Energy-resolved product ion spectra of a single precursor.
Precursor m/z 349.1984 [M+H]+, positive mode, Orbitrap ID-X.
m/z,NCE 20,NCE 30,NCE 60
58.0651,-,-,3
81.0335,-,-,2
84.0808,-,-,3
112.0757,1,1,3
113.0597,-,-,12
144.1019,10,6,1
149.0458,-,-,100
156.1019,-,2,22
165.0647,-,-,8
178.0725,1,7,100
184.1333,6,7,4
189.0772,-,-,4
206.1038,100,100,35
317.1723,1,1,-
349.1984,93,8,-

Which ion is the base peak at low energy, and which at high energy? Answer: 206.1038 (C9H12N5O+) and 178.0725 (C7H8N5O+), respectively.
1. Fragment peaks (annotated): 206.1038 C9H12N5O+; 178.0725 C7H8N5O+; 156.1019 C8H14NO2+; 149.0458 C6H5N4O+; 113.0597 C6H9O2+
2. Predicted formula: C16H24N6O3
3. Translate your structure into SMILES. COC(=O)C1CCN(CCCNc2nc3c(cnn3C)c(=O)[nH]2)CC1
